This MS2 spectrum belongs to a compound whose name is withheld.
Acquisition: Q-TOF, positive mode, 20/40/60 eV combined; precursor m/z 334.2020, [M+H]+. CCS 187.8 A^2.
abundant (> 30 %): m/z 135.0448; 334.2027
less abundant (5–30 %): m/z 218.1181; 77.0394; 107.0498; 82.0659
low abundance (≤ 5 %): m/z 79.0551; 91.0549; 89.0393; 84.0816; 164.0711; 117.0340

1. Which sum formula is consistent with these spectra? C19H27NO4
2. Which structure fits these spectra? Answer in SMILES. O=C(O)c1cccc(CN2CCC(OCC3CCCCO3)CC2)c1
